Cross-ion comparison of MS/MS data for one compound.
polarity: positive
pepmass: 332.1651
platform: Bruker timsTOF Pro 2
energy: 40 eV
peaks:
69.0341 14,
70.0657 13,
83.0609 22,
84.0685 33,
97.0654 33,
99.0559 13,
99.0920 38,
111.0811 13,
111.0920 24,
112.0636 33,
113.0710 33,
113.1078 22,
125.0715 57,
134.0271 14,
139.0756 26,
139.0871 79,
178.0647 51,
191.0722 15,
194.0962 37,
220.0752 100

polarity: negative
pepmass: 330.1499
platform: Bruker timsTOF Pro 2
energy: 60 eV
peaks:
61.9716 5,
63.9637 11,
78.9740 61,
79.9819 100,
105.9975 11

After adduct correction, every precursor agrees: 331.1578 from 332.1651 as [M+H]+, 331.1572 from 330.1499 as [M-H]-.
{"formula": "C14H25N3O4S", "fragments": "from the [M+H]+ precursor, 220.0752 C7H14N3O3S+, 178.0647 C5H12N3O2S+, 139.0871 C7H11N2O+, 125.0715 C6H9N2O+, 99.0920 C5H11N2+", "smiles": "O=C(C1CCOC1C(=C)C)N1CCN(CCS(N)(=O)=O)CC1"}
